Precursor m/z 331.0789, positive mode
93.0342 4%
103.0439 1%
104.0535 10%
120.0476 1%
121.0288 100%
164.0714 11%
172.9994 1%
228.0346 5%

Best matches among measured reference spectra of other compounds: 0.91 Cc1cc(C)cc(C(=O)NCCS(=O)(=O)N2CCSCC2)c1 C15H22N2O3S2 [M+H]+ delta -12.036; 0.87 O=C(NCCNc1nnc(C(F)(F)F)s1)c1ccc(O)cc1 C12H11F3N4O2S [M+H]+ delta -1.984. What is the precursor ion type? [M+H]+. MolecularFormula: C13H18N2O4S2. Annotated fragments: 164.0714 C9H10NO2+, 121.0288 C7H5O2+, 104.0535 C4H10NS+, 93.0342 C6H5O+. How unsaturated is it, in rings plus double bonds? 6. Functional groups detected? amide, phenol, sulfonamide, thioether, benzene ring. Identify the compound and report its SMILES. C1CSCCN1S(=O)(=O)CCNC(=O)c1ccccc1O. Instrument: Bruker timsTOF Pro 2. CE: 40 eV. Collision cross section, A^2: 175.3.
